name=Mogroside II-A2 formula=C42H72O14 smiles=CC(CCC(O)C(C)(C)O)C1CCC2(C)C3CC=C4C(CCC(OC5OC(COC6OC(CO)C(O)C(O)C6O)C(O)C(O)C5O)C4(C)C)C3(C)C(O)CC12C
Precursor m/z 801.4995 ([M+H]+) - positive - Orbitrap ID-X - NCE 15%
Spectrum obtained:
BEGIN PEAKS
441.3727|999 "C30H49O2+"
423.3621|762 "C30H47O+"
459.3831|462 "C30H51O3+"
163.0597|158 "C6H11O5+"
145.0492|152 "C6H9O4+"
405.3517|137 "C30H45+"
325.1129|129 "C12H21O10+"
603.4241|72 "C36H59O7+"
85.0279|57 "C4H5O2+"
159.1164|55 "C12H15+"
207.1742|50 "C14H23O+"
127.0386|39 "C6H7O3+"
621.4365|38 "C36H61O8+"
127.1114|37 "C8H15O+"
143.1062|36 "C8H15O2+"
189.1632|36 "C14H21+"
203.1792|35 "C15H23+"
187.1477|31 "C14H19+"
477.3915|29 "C30H53O4+"
179.1425|26 "C12H19O+"
END PEAKS
